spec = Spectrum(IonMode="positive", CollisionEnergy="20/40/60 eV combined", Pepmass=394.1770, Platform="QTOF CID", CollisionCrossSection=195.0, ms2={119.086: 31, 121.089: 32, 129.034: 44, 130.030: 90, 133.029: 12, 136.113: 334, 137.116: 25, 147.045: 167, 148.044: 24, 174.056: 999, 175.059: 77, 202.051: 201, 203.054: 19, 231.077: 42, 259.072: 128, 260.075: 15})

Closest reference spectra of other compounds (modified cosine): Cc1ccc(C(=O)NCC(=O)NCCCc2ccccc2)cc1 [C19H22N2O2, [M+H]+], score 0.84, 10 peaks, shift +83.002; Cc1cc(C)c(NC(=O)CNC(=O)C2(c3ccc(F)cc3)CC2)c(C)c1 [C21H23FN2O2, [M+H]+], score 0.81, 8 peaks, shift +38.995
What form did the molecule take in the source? [M+H]+
Calc. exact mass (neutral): 393.1689
State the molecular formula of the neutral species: C22H23N3O4
Interpreted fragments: 259.072 C13H11N2O4+; 231.077 C12H11N2O3+; 202.051 C11H8NO3+; 174.056 C10H8NO2+; 136.113 C9H14N+; 130.030 C8H4NO+; 129.034 C9H5O+; 121.089 C8H11N+
Any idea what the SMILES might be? Cc1cc(C)c(NC(=O)CNC(=O)C(C)N2C(=O)c3ccccc3C2=O)c(C)c1
